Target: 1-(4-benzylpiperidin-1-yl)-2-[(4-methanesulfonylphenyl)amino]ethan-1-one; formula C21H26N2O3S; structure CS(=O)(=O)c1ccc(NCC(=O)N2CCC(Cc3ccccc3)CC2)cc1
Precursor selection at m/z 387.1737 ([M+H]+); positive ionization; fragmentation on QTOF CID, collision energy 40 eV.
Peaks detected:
105.058 7 C7H7N+
176.144 50 C12H18N+
184.044 100 C8H10NO2S+
CCS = 202.7
